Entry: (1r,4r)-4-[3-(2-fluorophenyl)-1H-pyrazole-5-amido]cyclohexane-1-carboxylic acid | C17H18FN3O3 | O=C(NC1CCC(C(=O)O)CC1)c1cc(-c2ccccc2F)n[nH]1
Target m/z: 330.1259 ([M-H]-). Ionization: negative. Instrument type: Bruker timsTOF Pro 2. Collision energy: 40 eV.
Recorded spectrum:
strong (>30%): 161.0521 [C9H6FN2-]
medium (5-30%): 312.1156 [C17H15FN3O2-] 204.0607 204.0551 168.0659 [C8H10NO3-] 141.0456 [C9H5N2-] 125.0611 [C7H9O2-] 65.0142 [C3HN2-]
weak (<5%): 142.0856 [C7H12NO2-] 133.0468 120.0245
